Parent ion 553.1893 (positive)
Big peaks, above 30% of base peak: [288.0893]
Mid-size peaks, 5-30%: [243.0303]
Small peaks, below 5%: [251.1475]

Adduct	[2M+Na]+
Formula	C11H15N5OS
Precursor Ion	C22H30N10NaO2S2+
Instrument	Bruker timsTOF Pro 2
Collision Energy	stepped 20/40/60 eV
Ccs	234.6
